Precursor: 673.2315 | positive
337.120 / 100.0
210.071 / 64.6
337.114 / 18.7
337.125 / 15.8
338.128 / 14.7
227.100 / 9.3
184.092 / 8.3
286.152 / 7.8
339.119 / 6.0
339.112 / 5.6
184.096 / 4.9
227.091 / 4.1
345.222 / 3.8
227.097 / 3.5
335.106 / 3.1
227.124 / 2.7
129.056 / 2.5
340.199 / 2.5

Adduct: [2M+H]+
Formula: C14H19F3N2O2S
Smiles: O=C(NCCc1cccs1)N1CCC(C(O)C(F)(F)F)CC1
Instrument: Bruker timsTOF Pro 2
Collision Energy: 40 eV
Ccs: 249.9
